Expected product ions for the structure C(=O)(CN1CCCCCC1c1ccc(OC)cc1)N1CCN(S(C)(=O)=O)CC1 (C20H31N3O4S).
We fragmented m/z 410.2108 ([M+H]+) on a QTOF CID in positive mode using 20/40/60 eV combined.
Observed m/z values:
410.212 100% C20H32N3O4S+, 121.066 73% C8H9O+, 218.155 25% C14H20NO+, 187.113 11% C13H15O+, 145.066 10% C10H9O+, 165.070 9%, 159.081 8% C11H11O+, 161.097 5% C11H13O+, 84.081 5% C5H10N+, 144.058 4%, 172.089 4%, 91.055 4% C7H7+, 158.073 4%, 147.081 3% C10H11O+, 77.039 3% C6H5+, 135.081 2% C9H11O+, 87.092 2% C4H11N2+
